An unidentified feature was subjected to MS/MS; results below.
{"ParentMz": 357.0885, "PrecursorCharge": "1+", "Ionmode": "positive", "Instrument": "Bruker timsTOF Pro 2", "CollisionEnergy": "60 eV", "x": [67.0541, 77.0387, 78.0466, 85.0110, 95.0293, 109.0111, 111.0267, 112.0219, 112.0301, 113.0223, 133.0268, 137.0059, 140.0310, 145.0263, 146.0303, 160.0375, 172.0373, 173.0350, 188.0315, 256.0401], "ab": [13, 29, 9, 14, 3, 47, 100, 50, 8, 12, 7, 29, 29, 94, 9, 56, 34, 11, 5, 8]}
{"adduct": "[M+H]+", "formula": "C16H15F3N2O2S", "smiles": "CC(=O)NC(CC(=O)Nc1cccc(C(F)(F)F)c1)c1cccs1"}
